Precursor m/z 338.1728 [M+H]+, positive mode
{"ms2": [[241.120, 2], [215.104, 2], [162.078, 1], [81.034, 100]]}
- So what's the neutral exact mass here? 337.1651
- Candidate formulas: C17H19N7O (+1.2 ppm), C14H20FN7O2 (-2.2 ppm), C13H27N3O5S (-4.8 ppm), C19H25F2NS (-6.1 ppm), C16H26F3NOS (-9.5 ppm); 38 CHNOPSFCl formulas within 10 ppm
- So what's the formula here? C17H19N7O
- Annotated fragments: 81.034 C5H5O+
- Translate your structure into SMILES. N#CCCn1ncc2c(N3CCN(Cc4ccco4)CC3)ncnc21
- Compound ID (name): 3-(4-{4-[(furan-2-yl)methyl]piperazin-1-yl}-1H-pyrazolo[3,4-d]pyrimidin-1-yl)propanenitrile
- Instrument: Bruker timsTOF Pro 2
- Which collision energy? 40 eV
- CCS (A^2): 180.8
